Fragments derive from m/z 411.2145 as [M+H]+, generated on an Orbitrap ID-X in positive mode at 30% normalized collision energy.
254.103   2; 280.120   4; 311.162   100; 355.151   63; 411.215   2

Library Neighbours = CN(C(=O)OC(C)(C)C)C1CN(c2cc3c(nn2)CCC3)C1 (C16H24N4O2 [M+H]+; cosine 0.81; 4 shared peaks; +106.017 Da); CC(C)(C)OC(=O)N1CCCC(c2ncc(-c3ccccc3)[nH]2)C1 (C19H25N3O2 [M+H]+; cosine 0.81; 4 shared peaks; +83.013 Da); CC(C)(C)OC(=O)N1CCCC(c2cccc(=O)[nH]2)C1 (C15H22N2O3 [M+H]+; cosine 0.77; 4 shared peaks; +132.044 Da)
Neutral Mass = 410.2066
Formula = C21H26N6O3
Neutral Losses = C4H8 (butene) to 355.151, C5H8O2 (a Boc group, as isobutene + CO2) to 311.162
Smiles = N(CCN(C)C(=O)OC(C)(C)C)c1ccc2ncc(-c3ccc(C(N)=O)cc3)n2n1
